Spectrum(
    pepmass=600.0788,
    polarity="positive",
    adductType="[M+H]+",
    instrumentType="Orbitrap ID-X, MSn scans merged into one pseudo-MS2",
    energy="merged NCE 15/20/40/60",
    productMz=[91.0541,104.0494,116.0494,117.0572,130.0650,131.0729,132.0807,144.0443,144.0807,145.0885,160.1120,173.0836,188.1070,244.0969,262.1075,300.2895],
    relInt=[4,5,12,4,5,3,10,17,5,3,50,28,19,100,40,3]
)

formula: C27H26BrN3O6S
fragments: 244.0969 C14H14NO3+, 188.1070 C12H14NO+, 173.0836 C11H11NO+, 160.1120 C11H14N+, 144.0443 C9H6NO+
diagnostic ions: 91.0541 = benzyl/tropylium
groups: amide, sulfone, aniline nitrogen, benzene ring, piperazine, aryl bromide
smiles: CCN(CC)c1ccc2cc(C(=O)N3CCN(C(=O)C4=Cc5c(Br)cccc5S4(=O)=O)CC3)c(=O)oc2c1
name: STAT3-IN-3
